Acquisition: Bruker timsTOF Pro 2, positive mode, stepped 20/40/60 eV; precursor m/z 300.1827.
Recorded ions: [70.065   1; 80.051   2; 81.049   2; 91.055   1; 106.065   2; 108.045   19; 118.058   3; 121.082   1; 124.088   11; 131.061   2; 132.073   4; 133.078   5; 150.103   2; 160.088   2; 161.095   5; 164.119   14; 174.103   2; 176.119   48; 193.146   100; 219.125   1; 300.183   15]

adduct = [M+H]+
formula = C16H21N5O
smiles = Cc1c[nH]cc1C(=O)N1CCCC1c1ccc(N(C)C)nn1
